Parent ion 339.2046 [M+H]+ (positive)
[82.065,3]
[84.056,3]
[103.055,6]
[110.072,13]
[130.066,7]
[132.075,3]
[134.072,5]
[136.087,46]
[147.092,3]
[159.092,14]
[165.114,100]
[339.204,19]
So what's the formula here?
C17H22N8
Identify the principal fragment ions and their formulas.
165.114 C8H13N4+, 136.087 C7H10N3+, 134.072 C7H8N3+, 110.072 C5H8N3+, 103.055 C8H7+
What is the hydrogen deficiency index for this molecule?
11
Anyone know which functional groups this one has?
secondary amine, benzene ring
Give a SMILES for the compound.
Cc1cccc(C)c1-n1nnnc1CNC1CCc2nc(C)nn2C1
Which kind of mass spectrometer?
Bruker timsTOF Pro 2
Which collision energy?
stepped 20/40/60 eV
Collision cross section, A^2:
177.4
